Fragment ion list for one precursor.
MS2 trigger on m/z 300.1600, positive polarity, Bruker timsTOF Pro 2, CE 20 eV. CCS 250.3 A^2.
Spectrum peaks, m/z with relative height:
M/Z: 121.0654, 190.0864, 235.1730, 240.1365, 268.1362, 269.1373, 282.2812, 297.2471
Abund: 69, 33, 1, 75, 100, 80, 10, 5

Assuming [M+H]+, subtracting the adduct gives 300.1600 - 1.0073 = 299.1527 Da for the neutral.
For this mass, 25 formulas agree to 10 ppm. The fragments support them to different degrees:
C9H23FN5O3P +1.6 ppm, 74%
C18H21NO3 +1.9 ppm, 74%
C8H22FN7O2S -4.2 ppm, 74%
C13H22ClN5O +4.8 ppm, 69%
Coverage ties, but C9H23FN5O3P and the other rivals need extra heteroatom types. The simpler C18H21NO3 is right (+1.9 ppm; RDBE 9).
Here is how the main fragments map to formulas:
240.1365 C16H18NO+, loss of C2H4O2
190.0864 C11H12NO2+, loss of C7H10O
121.0654 C8H9O+, loss of C10H13NO2
Substructures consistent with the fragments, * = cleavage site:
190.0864 *C(*)C(=O)Nc1ccccc1OCCC
121.0654 *C(OC)c1ccccc1
The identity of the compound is CCCOc1ccccc1NC(=O)C(OC)c1ccccc1, formula C18H21NO3.
